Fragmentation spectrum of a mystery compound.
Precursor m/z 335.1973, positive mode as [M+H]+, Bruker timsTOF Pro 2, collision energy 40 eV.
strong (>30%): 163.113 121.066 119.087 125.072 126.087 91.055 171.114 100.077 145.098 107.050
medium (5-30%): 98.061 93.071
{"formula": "C18H26N2O4", "smiles": "CC(Oc1cccc(C(C)C)c1)C(=O)N1CCC(O)(C(N)=O)CC1"}
